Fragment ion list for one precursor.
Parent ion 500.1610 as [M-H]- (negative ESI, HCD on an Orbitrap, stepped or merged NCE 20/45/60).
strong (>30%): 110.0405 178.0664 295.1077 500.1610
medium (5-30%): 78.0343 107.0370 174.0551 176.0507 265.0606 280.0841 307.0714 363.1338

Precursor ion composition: C28H23FN3O5-. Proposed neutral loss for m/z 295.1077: C11H8FNO2. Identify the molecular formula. C28H24FN3O5. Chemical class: Organooxygen compounds / Ethers. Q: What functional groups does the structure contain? amide, methoxy, benzene ring, pyridine, aryl fluoride. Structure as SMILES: COc1cc2nccc(Oc3ccc(NC(=O)C4(C(=O)Nc5ccc(F)cc5)CC4)cc3)c2cc1OC. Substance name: Cabozantinib.
